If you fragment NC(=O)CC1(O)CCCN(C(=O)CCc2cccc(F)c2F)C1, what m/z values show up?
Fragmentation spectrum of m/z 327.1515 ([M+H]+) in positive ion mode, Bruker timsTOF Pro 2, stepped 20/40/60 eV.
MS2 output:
81.0575 4 C5H7N+
82.0650 7 C5H8N+
96.0810 100 C6H10N+
101.0389 7 C8H5+
112.0762 7 C6H10NO+
121.0452 5 C8H6F+
124.0763 32
127.0356 4 C7H5F2+
141.0518 27 C8H7F2+
141.1029 81 C7H13N2O+
142.0868 5 C7H12NO2+
159.1136 7 C7H15N2O2+
292.1148 27 C16H16F2NO2+
309.1414 21 C16H19F2N2O2+
327.1518 22 C16H21F2N2O3+
Ion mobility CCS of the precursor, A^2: 164.2
